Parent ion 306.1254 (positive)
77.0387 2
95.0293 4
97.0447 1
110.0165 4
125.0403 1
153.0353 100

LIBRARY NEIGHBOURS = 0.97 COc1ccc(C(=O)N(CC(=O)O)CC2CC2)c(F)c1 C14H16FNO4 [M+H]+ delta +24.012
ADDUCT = [M+H]+
FORMULA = C15H16FN3O3
PRECURSOR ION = C15H17FN3O3+
FRAGMENTS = 153.0353 C8H6FO2+, 95.0293 C6H4F+
GROUPS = amide; methoxy; benzene ring; pyrrolidine; aryl fluoride
SMILES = COc1ccc(C(=O)N2CCCC2c2noc(C)n2)c(F)c1
INSTRUMENT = Bruker timsTOF Pro 2
COLLISION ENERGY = 40 eV
CCS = 164.8
